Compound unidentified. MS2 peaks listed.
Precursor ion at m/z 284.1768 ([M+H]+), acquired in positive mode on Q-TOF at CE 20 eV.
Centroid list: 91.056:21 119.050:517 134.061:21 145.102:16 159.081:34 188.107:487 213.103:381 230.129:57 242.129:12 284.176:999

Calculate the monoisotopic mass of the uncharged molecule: 283.1685
Elemental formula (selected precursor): C17H22N3O+
Assign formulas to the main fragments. 230.129 C13H16N3O+; 213.103 C13H13N2O+; 188.107 C12H14NO+; 159.081 C11H11O+; 119.050 C8H7O+
Interpret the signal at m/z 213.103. C13H13N2O+
The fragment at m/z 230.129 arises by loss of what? C4H6
Are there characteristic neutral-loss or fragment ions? 91.056 = benzyl/tropylium
Which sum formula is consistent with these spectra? C17H21N3O
Note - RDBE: 9
Which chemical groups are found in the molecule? amide; benzene ring; pyrazole
What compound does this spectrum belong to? N-(cyclopropylmethyl)-3-[(3,5-dimethyl-1H-pyrazol-1-yl)methyl]benzamide
Can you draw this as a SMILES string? Cc1cc(C)n(Cc2cccc(C(=O)NCC3CC3)c2)n1
